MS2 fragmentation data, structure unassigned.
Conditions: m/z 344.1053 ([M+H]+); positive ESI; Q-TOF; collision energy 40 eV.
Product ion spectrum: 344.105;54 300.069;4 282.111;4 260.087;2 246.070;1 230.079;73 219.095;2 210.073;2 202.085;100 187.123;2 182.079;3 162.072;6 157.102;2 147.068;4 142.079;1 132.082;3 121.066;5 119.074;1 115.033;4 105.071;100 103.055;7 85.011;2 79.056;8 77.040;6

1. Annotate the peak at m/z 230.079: C11H11F3NO+
2. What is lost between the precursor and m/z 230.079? C4H6N2S
3. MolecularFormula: C15H16F3N3OS
4. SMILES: CCc1nnsc1C(=O)N(CC(F)(F)F)c1cccc(C)c1C
